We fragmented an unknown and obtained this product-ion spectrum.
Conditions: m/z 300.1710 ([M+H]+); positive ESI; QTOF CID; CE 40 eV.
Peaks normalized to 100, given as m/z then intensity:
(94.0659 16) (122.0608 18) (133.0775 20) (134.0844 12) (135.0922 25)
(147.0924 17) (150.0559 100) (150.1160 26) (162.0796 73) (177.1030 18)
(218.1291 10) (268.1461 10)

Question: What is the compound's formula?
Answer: C17H21N3O2
Question: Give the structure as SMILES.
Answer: c1ccc(N(C)C(=O)c2coc(CC3CC3)n2)c(N(C)C)c1
Question: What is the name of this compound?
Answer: 2-(cyclopropylmethyl)-N-[2-(dimethylamino)phenyl]-N-methyl-1,3-oxazole-4-carboxamide
